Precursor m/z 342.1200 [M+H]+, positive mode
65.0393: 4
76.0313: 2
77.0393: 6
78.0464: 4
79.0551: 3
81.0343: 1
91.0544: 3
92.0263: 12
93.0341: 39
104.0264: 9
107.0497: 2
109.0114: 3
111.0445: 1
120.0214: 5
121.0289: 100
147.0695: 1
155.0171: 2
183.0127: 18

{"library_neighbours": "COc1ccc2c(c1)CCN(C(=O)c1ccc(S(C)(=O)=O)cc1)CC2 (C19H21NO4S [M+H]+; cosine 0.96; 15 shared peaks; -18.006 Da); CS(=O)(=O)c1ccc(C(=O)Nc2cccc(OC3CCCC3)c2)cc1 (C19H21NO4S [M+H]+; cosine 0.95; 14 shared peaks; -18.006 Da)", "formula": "C16H23NO3S2", "fragments": "183.0127 C8H7O3S+, 104.0264 C7H4O+, 77.0393 C6H5+", "diagnostic_ions": "77.0393 = phenyl", "groups": "amide, sulfone, thioether, benzene ring", "smiles": "CCC1(CC)CN(C(=O)c2ccc(S(C)(=O)=O)cc2)CCS1", "name": "2,2-diethyl-4-(4-methanesulfonylbenzoyl)thiomorpholine", "instrument": "Bruker timsTOF Pro 2", "collision_energy": "60 eV", "ccs": "186.0"}
